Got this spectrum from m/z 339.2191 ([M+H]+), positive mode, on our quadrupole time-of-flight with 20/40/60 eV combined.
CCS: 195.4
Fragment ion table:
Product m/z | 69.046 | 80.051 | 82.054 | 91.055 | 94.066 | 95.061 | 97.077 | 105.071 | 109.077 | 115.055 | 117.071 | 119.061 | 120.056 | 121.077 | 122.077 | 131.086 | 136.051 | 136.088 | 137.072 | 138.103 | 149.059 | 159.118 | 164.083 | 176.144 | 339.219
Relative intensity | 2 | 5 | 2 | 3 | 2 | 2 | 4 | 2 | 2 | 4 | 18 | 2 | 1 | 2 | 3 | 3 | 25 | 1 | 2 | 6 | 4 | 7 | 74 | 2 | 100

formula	C20H26N4O
smiles	Cn1cc(NC(=O)NCC2CCc3ccccc3CC2)c(C2CC2)n1
